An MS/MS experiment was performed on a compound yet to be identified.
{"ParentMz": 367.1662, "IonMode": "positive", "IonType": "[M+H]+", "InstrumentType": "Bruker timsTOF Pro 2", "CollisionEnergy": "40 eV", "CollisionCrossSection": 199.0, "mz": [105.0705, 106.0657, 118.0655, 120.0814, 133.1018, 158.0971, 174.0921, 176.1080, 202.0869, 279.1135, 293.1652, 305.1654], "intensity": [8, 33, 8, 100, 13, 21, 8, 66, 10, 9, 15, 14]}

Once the [M+H]+ adduct is accounted for, M = 367.1662 - 1.0073 = 366.1589 Da.
10 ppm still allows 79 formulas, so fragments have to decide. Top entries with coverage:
C18H23FN2O5 -0.5 ppm, 97%
C14H22N8O2S +0.8 ppm, 100%
C21H22N2O4 +2.6 ppm, 100%
Tie-break: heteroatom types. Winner C21H22N2O4 (+2.6 ppm, RDBE 12); runner-up C14H22N8O2S needs more element kinds.
Annotated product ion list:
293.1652 C19H21N2O+, loss of C2H2O3
176.1080 C11H14NO+, loss of C10H9NO3
158.0971 C11H12N+, loss of C10H11NO4
120.0814 C8H10N+, loss of C13H13NO4
106.0657 C7H8N+, loss of C14H15NO4
Matched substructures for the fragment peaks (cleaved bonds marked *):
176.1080 *Cc1ccc(NC(=O)C(*)(C)C)cc1
120.0814 *N1CCc2ccccc21
106.0657 *Cc1ccc(N*)cc1
Match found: C21H22N2O4 / CC(C)(C(=O)O)C(=O)Nc1ccc(CC(=O)N2CCc3ccccc32)cc1
